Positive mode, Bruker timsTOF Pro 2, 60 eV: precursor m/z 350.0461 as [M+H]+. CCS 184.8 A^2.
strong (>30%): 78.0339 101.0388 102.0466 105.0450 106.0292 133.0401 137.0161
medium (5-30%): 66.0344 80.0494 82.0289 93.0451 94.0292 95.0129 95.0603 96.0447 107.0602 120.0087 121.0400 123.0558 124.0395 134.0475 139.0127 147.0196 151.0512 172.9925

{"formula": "C16H13Cl2N3O2", "precursor_ion": "C16H14Cl2N3O2+", "fragments": "133.0401 C7H5N2O+; 105.0450 C6H5N2+; 102.0466 C8H6+", "smiles": "c1cc(Cl)cc(Cl)c1C(C)NC(=O)c1cnc2onc(C)c2c1", "name": "N-[1-(2,4-dichlorophenyl)ethyl]-3-methyl-[1,2]oxazolo[5,4-b]pyridine-5-carboxamide"}
